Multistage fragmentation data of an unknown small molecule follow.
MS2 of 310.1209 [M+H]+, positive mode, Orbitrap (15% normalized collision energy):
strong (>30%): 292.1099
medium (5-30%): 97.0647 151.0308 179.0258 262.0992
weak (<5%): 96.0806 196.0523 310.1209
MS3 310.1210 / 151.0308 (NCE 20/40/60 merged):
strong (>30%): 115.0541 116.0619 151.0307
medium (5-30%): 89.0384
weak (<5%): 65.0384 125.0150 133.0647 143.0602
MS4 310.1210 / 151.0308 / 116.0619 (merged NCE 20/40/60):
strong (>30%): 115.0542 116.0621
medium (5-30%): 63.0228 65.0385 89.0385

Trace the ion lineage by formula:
C16H21ClNO3+, minus C7H13NO3 gives C9H8Cl+, minus Cl gives C9H8+
Write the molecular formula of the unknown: C16H20ClNO3. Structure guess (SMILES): c1cc(Cl)ccc1C1(C(=O)NCC2(O)CCOCC2)CC1.
